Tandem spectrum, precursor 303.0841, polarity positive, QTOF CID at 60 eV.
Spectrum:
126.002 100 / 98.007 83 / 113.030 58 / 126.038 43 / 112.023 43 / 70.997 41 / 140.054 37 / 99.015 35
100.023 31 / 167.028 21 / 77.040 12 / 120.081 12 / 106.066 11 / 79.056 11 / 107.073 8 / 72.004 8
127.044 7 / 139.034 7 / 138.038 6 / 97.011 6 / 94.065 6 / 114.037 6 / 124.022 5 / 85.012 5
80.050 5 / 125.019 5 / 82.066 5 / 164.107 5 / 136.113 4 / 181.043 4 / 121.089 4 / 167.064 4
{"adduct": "[M+H]+", "formula": "C12H18N2O3S2", "smiles": "Cc1ncsc1C(=O)N(C(C)CS(C)(=O)=O)C1CC1"}
